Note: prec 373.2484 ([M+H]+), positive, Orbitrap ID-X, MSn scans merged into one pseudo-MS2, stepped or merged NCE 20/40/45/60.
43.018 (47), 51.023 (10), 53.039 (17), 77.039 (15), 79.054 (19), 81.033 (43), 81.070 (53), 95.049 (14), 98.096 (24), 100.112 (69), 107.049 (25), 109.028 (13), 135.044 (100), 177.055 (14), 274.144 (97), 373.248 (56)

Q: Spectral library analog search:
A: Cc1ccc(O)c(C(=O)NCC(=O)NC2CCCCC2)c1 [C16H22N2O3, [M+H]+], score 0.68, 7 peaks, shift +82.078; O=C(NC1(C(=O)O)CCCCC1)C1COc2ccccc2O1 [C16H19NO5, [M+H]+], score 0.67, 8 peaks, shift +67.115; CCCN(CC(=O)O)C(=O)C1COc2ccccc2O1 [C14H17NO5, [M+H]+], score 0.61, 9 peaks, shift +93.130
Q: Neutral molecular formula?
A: C22H32N2O3
Q: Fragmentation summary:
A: 274.144 C16H20NO3+, 135.044 C8H7O2+, 100.112 C6H14N+
Q: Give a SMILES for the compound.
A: CC1CCN(C2CCC(NC(=O)CC3COc4ccccc4O3)CC2)CC1
